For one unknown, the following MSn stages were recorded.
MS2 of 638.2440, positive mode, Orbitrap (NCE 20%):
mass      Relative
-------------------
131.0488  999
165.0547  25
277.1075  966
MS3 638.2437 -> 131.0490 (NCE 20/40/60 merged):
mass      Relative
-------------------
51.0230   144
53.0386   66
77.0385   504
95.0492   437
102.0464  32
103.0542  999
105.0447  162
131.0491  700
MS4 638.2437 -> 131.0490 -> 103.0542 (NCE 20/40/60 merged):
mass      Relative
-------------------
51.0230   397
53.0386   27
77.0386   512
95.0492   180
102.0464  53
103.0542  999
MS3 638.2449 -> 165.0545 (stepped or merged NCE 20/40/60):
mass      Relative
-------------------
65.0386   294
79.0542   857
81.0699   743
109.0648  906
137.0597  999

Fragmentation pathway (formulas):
C30H40NO14+ -(C21H33NO13)-> C9H7O+ -(CO)-> C8H7+
C30H40NO14+ -(C21H31NO11)-> C9H9O3+
adduct: [M+NH4]+
formula: C30H36O14
smiles: CC1=CC(=O)C2(OC3OC(C)C(O)C(OC(=O)C=Cc4ccccc4)C3O)C=COC(OC3OC(CO)C(O)C(O)C3O)C12
